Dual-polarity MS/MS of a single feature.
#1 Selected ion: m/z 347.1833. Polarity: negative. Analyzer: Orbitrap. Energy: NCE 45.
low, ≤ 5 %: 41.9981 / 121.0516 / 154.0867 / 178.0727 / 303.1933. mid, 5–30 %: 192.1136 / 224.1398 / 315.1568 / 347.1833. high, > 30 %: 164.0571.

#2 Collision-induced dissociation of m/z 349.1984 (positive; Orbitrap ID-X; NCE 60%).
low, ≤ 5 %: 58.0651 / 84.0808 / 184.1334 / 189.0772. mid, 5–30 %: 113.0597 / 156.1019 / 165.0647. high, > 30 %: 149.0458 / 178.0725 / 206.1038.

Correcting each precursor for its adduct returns 348.1906 from 347.1833 as [M-H]-; 348.1911 from 349.1984 as [M+H]+.
1. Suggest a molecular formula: C16H24N6O3
2. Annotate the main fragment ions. from the [M-H]- precursor, 315.1568 C15H19N6O2-; 178.0727 C7H8N5O-; 164.0571 C6H6N5O-
3. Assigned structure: COC(=O)C1CCN(CCCNc2nc3c(cnn3C)c(=O)[nH]2)CC1
